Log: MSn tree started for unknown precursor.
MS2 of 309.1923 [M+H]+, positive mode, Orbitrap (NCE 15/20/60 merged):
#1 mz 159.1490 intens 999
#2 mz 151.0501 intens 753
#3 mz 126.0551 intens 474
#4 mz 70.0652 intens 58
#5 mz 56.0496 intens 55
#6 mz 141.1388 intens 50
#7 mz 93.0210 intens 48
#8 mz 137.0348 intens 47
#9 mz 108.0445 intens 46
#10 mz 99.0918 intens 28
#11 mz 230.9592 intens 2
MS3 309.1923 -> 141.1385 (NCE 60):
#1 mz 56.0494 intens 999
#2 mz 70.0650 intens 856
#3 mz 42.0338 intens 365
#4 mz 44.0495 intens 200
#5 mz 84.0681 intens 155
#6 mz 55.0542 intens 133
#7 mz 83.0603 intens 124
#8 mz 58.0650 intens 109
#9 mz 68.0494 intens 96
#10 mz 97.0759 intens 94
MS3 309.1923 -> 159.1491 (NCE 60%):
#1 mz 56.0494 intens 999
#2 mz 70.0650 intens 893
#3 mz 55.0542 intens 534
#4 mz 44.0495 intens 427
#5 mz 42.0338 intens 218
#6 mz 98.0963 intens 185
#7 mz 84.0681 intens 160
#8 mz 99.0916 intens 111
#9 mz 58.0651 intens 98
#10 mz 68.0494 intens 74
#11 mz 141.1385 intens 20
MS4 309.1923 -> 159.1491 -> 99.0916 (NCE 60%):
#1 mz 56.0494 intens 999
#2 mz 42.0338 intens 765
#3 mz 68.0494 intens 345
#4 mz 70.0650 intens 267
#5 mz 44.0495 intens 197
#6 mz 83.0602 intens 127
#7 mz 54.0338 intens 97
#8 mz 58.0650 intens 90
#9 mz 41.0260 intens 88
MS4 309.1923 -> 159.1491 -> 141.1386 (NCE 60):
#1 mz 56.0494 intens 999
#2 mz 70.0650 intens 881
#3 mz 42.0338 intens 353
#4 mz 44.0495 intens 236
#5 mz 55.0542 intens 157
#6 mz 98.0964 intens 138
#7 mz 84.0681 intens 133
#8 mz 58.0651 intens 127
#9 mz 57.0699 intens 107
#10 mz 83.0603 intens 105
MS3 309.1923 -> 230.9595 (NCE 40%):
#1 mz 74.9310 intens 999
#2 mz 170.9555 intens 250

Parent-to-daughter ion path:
C15H25N4O3+ -(C7H8N2O3)-> C8H17N2+
C15H25N4O3+ -(C7H6N2O2)-> C8H19N2O+ -(C3H8O)-> C5H11N2+
C15H25N4O3+ -(C7H6N2O2)-> C8H19N2O+ -(H2O)-> C8H17N2+
formula	C15H24N4O3
smiles	C(C)C(O)CN1CCN(C(=O)Nc2cccc(OC)n2)CC1
